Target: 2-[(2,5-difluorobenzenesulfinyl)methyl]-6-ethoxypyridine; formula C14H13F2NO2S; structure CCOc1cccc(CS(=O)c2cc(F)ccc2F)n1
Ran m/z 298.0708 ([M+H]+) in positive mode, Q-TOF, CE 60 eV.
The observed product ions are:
m/z (Th): 63.0232, 64.0311, 80.0495, 81.0572, 91.0418, 109.0526
norm. int.: 29, 32, 83, 36, 999, 702
Ion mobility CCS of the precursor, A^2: 156.3
